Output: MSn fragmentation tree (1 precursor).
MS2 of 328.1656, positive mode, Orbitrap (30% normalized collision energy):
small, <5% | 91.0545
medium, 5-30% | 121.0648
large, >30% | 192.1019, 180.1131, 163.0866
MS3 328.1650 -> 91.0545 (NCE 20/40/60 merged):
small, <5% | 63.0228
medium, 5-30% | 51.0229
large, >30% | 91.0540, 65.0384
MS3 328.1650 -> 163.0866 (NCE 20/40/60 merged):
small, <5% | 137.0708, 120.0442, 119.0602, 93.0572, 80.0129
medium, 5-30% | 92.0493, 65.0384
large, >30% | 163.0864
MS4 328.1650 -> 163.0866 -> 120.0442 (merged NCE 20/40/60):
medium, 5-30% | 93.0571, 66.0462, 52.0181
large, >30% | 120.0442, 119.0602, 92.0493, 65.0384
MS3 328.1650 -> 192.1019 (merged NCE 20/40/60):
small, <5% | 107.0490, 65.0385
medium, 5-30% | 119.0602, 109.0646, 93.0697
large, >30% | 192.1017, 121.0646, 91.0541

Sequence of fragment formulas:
C18H22N3O3+ -(C11H15N3O3)-> C7H7+
C18H22N3O3+ -(C9H11NO2)-> C9H11N2O+ -(C2H5N)-> C7H6NO+
C18H22N3O3+ -(C7H8N2O)-> C11H14NO2+
- How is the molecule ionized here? [M+H]+
- Which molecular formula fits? C18H21N3O3
- Write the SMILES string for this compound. COc1ccccc1CC(=O)NCCn1nc(C2CC2)ccc1=O
